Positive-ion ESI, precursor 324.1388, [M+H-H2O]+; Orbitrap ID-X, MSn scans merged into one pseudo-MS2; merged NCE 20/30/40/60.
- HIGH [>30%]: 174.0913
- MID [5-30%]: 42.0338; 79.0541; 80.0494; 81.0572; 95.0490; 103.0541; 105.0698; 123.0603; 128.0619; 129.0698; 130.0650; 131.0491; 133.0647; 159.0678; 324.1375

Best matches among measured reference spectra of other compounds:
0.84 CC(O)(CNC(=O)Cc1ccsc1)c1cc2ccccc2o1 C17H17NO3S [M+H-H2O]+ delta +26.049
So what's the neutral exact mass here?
341.1427
Formula:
C20H20FNO3
Formula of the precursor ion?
C20H19FNO2+
Which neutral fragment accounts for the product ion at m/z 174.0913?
C9H7FO
Q: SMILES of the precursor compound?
CC(O)(CNC(=O)CCc1ccccc1F)c1cc2ccccc2o1
Best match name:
N-[2-(1-benzofuran-2-yl)-2-hydroxypropyl]-3-(2-fluorophenyl)propanamide
